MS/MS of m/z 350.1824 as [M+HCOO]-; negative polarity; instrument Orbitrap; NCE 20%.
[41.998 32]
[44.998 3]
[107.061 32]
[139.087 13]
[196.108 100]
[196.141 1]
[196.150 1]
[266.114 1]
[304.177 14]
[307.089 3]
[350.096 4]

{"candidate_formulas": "C10H24ClN9 (-0.4 ppm), C10H23F4N5O (+1.1 ppm), C15H23N5O2 (-3.2 ppm), C13H22F3N5 (+4.8 ppm); 6 CHNOPSFCl formulas within 5 ppm", "formula": "C15H23N5O2", "fragments": "304.177 C15H22N5O2-; 196.108 C9H14N3O2-; 139.087 C7H11N2O-; 107.061 C6H7N2-; 41.998 CNO-", "diagnostic_ions": "41.998 = cyanate", "rdbe": "7", "smiles": "CNC(=O)CN1CCC(NC(=O)Nc2ccnc(C)c2)CC1"}
